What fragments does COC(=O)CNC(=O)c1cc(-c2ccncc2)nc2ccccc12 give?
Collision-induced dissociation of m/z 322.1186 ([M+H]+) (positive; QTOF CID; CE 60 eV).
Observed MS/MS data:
262.0976 4.5
232.0869 3.2
206.0843 100.0
205.0767 69.1
179.0729 10.0
178.0658 4.0
152.0628 3.0
CCS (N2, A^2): 184.3
